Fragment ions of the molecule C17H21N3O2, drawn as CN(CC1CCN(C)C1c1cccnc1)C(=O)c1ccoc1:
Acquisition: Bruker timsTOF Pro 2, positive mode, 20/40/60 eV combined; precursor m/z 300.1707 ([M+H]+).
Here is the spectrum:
**intense (over 30%)** 95.013 300.171
**moderate (5 to 30%)** 80.050 96.081 132.081 138.055 144.081 175.123 257.129
**faint (up to 5%)** 117.057 118.065 130.065
CCS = 169.1
